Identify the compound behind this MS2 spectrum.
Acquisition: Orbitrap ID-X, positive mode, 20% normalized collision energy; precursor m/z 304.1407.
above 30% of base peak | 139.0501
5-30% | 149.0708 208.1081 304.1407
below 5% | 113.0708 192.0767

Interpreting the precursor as [M+H]+ gives M = 304.1407 - 1.0073, i.e. 303.1334 Da.
5 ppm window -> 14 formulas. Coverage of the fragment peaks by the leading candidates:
C14H17N5O3 +0.9 ppm, 100%
C11H18FN5O4 -2.8 ppm, 99%
C9H18ClN9O +3.8 ppm, 100%
Coverage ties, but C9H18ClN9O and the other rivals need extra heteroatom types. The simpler C14H17N5O3 is right (+0.9 ppm; RDBE 9).
Explaining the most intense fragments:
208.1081 C10H14N3O2+, loss of C4H4N2O
149.0708 C8H9N2O+, loss of C6H9N3O2
139.0501 C6H7N2O2+, loss of C8H11N3O
113.0708 C5H9N2O+, loss of C9H9N3O2
Fragment-to-structure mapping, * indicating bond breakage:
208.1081 *C1CCN(C(=O)c2cn(C)nc2OC)C1
149.0708 *CCC(C*)Oc1cccnn1
139.0501 *C(=O)c1cn(C)nc1OC
113.0708 *c1cn(C)nc1OC
The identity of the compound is COc1nn(C)cc1C(=O)N1CCC(Oc2cccnn2)C1, formula C14H17N5O3.
